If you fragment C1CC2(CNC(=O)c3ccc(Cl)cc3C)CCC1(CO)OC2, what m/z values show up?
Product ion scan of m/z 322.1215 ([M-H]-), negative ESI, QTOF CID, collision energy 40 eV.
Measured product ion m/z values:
INTENSE [30-100%]: [121.0666 125.0162]
MODERATE [5-30%]: [136.0752 139.0758 148.0772 322.1216]
FAINT [0-5%]: [160.0750]
CCS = 181.5
